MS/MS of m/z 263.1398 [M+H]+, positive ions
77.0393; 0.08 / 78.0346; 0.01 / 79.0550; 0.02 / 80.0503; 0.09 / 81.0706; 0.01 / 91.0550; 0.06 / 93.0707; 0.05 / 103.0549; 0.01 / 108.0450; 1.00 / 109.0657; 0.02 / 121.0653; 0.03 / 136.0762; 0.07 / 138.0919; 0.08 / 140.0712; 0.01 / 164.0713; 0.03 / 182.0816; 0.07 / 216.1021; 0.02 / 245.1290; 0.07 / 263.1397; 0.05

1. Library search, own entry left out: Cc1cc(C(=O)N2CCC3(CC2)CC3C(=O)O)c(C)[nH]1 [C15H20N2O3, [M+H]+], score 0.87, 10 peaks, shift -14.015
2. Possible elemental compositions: C14H18N2O3 (+3.0 ppm), C9H18F4N2O2 (+7.9 ppm), C7H15FN8O2 (+8.9 ppm); 14 CHNOPSFCl formulas within 10 ppm
3. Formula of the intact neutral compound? C14H18N2O3
4. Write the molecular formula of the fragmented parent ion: C14H19N2O3+
5. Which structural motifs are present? carboxylic acid, amide, piperidine
6. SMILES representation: Cn1cccc1C(=O)N1CCC2(CC1)CC2C(=O)O
7. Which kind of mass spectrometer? Bruker timsTOF Pro 2
8. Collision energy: stepped 20/40/60 eV
9. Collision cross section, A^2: 161.1
